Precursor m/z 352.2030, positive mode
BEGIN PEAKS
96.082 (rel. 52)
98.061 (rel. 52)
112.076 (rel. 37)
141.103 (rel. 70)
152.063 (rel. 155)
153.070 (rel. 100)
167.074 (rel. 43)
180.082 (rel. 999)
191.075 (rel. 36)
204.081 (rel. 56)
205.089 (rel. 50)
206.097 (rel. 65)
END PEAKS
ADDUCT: [M+H]+
FORMULA: C21H25N3O2
FRAGMENTS: 206.097 C15H12N+; 204.081 C15H10N+; 180.082 C13H10N+; 141.103 C7H13N2O+; 96.082 C6H10N+
SMILES: NC(=O)C1CCN(CC(O)Cn2c3ccccc3c3ccccc32)CC1
NAME: 1-[3-(9H-carbazol-9-yl)-2-hydroxypropyl]piperidine-4-carboxamide
INSTRUMENT: Bruker timsTOF Pro 2
COLLISION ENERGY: 60 eV
CCS: 182.8
